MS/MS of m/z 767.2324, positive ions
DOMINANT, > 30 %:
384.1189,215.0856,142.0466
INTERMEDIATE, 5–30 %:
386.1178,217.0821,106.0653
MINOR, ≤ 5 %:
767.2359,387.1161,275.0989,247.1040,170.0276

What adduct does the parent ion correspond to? [2M+H]+. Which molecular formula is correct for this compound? C17H19F2N3O3S. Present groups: amide, aniline nitrogen, sulfonamide, benzene ring, aryl fluoride. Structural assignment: Cc1ccc(NC(=O)CNc2cc(F)cc(F)c2)cc1S(=O)(=O)N(C)C. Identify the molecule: 2-[(3,5-difluorophenyl)amino]-N-[3-(dimethylsulfamoyl)-4-methylphenyl]acetamide. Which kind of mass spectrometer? Bruker timsTOF Pro 2. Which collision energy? stepped 20/40/60 eV. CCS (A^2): 256.7.
